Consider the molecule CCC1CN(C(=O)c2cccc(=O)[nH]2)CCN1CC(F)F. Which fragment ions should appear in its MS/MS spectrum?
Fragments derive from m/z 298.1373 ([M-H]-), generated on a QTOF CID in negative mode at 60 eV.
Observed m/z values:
strong (>30%): 94.028
medium (5-30%): 94.066 107.037 161.034
weak (<5%): 117.043
